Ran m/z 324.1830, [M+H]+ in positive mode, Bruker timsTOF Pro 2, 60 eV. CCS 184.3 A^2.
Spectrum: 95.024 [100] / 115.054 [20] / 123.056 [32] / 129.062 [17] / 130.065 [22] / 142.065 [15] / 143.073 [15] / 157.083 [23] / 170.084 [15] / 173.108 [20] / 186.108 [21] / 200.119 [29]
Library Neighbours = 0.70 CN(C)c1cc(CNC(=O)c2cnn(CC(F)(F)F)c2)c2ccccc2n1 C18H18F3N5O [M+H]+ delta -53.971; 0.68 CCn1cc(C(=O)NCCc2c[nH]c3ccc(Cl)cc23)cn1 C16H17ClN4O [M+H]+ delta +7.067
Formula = C18H21N5O
Precursor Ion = C18H22N5O+
Fragments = 200.119 C12H14N3+; 123.056 C6H7N2O+; 95.024 C4H3N2O+
Name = N-{[2-(dimethylamino)quinolin-4-yl]methyl}-1-ethyl-1H-pyrazole-4-carboxamide
Smiles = CCn1cc(C(=O)NCc2cc(N(C)C)nc3ccccc23)cn1
